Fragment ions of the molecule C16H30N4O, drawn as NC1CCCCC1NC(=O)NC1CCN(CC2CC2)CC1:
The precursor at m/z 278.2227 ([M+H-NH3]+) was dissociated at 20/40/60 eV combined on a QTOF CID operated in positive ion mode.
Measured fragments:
strong (>30%): 181.1345
medium (5-30%): 127.0869 138.1283 139.0869 155.1550 278.2223
weak (<5%): 84.0816 98.0977
